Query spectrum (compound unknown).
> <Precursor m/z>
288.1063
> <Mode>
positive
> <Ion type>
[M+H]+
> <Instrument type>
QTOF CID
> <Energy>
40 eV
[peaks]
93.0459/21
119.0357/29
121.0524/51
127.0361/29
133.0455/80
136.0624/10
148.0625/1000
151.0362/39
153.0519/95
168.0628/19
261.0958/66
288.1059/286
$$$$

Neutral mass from [M+H]+: 288.1063 - 1.0073 = 287.0990 Da.
Entry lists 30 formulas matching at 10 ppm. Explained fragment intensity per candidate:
C11H12F3N5O -1.3 ppm, 94%
C14H11F2N5 +2.7 ppm, 95%
C11H15F2N5S -9.1 ppm, 90%
Rather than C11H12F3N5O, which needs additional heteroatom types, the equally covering C14H11F2N5 is selected (+2.7 ppm, RDBE 11).
Taking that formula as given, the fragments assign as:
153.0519 C9H7F2+, loss of C5H5N5
151.0362 C9H5F2+, loss of C5H7N5
148.0625 C6H6N5+, loss of C8H6F2
133.0455 C9H6F+, loss of C5H6FN5
121.0524 C5H5N4+, loss of C9H7F2N
So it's c12ncnc(N3CCc4ccc(F)c(F)c4C3)c1cn[nH]2, which fits C14H11F2N5.
